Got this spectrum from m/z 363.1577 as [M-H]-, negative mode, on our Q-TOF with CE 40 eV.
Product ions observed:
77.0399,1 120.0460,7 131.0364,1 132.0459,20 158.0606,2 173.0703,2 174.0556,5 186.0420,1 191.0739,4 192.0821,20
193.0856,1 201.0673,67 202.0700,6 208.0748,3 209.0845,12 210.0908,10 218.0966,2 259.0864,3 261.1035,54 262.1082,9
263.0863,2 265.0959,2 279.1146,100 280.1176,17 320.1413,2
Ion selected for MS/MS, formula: C19H19N6O2-. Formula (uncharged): C19H20N6O2. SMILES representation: Cc1ccc(C(=O)NC(C)c2nnnn2C)cc1NC(=O)c1ccccc1.
